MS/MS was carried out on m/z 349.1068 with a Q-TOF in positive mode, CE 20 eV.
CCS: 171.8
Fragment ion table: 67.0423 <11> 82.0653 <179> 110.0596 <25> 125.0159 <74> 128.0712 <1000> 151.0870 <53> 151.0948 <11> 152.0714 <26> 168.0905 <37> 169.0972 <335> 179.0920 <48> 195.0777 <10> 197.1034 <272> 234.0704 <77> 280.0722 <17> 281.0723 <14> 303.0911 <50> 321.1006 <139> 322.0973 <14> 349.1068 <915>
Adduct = [M+H]+
Formula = C16H17ClN4O3
Smiles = O=C(Cc1ccc(Cl)cc1)NC1CC(C(=O)O)CC1n1ccnn1
